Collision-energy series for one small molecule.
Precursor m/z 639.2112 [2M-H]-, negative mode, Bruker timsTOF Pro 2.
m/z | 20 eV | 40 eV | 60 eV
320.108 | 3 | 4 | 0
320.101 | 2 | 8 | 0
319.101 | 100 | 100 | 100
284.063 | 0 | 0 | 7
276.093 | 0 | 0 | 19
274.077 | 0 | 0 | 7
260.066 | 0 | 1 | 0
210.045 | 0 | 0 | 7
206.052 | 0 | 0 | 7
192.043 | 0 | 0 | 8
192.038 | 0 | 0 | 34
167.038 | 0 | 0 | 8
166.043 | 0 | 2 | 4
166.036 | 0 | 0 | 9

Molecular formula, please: C15H14F2N4O2
Name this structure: 2-[2-(difluoromethyl)-1H-1,3-benzodiazole-5-carbonyl]-2-azabicyclo[2.1.1]hexane-1-carboxamide
In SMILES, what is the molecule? NC(=O)C12CC(CN1C(=O)c1ccc3[nH]c(C(F)F)nc3c1)C2
